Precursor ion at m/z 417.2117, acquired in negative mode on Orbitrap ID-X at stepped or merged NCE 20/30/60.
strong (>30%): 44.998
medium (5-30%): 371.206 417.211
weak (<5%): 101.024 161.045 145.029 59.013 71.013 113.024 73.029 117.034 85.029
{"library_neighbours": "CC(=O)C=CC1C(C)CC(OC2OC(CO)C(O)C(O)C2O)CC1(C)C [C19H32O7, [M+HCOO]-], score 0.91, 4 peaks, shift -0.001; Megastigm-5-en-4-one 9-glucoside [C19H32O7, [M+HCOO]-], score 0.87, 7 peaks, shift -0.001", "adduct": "[M+HCOO]-", "neutral_mass": "372.2148", "formula": "C19H32O7", "fragments": "371.206 C19H31O7-; 101.024 C4H5O3-; 44.998 CHO2-", "neutral_losses": "CH2O2 (formic acid from the adduct) to 371.206", "diagnostic_ions": "113.024 = hexuronic-acid or hexose ring fragment; 59.013 = acetate or sugar cross-ring ion", "class": "Lipids and lipid-like molecules > Fatty Acyls > Fatty acyl glycosides", "np_class": "Terpenoids > Apocarotenoids", "name": "3,5,5-Trimethyl-4-[3-(beta-D-glucopyranosyloxy)butyl]-2-cyclohexene-1-one", "smiles": "CC1=CC(=O)CC(C)(C)C1CCC(C)OC1OC(CO)C(O)C(O)C1O"}
